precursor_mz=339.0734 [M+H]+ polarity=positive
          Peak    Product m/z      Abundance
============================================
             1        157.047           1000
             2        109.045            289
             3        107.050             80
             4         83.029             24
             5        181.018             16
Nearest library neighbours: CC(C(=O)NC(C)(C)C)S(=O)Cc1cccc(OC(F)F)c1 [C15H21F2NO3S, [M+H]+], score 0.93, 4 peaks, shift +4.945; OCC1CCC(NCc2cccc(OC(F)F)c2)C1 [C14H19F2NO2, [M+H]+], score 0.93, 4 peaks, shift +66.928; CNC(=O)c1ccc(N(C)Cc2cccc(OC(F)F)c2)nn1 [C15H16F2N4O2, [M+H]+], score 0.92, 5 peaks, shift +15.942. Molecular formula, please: C14H12F2N4O2S. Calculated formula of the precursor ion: C14H13F2N4O2S+. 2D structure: CN(Cc1cccc(OC(F)F)c1)c1nnc(-c2ccon2)s1. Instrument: Bruker timsTOF Pro 2. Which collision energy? 40 eV. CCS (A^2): 170.6.
